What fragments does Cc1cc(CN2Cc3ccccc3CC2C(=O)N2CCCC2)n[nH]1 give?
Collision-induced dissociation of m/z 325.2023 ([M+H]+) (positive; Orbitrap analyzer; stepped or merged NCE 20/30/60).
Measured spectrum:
Faint [up to 5%]:
131.0728 [C9H9N+]
Moderate [5 to 30%]:
72.0805 [C4H10N+] 113.0707 130.0649 [C9H8N+] 132.0805 [C9H10N+] 325.2028 [C19H25N4O+]
Intense [over 30%]:
95.0601 [C5H7N2+] 226.1340 [C14H16N3+]
